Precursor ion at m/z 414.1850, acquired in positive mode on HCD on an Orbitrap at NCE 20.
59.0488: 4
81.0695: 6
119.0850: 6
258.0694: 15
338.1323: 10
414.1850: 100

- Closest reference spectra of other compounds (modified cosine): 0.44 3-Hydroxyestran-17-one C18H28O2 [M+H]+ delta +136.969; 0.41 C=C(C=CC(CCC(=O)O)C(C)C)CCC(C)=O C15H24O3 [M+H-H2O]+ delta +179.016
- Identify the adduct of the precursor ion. [M+H]+
- Chemical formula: C22H27N3O3S
- What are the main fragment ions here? 338.1323 C19H20N3OS+; 258.0694 C13H12N3OS+; 81.0695 C6H9+; 59.0488 C3H7O+
- What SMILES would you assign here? COCCOC1CCC(Nc2cc(=O)n(C)c3ccc(-c4cncs4)cc23)CC1
- Best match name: CD38 inhibitor 1
